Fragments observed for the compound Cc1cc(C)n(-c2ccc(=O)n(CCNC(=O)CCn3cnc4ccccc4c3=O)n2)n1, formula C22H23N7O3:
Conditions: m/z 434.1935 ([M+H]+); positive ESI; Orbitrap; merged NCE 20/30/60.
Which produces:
{"mz_values": [55.018, 98.060, 147.055, 191.093, 201.066, 217.109, 288.146, 434.193],
 "intensity_values": [0.258, 0.450, 1.000, 0.095, 0.965, 0.404, 0.462, 0.659]}
